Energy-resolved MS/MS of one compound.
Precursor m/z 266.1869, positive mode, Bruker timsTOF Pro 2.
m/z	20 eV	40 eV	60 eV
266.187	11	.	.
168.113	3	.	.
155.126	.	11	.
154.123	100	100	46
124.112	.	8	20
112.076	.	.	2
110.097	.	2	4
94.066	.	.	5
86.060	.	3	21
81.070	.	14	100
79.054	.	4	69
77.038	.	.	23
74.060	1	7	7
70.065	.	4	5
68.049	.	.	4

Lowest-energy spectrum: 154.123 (C9H16NO+) on top. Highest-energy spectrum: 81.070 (C6H9+) on top.
adduct: [M+H]+
fragments: 154.123 C9H16NO+; 124.112 C8H14N+; 86.060 C4H8NO+; 81.070 C6H9+; 79.054 C6H7+; 77.038 C6H5+
formula: C14H23N3O2
smiles: CC(C)c1nnc(CN2CCOC3(CCCC3)C2)o1
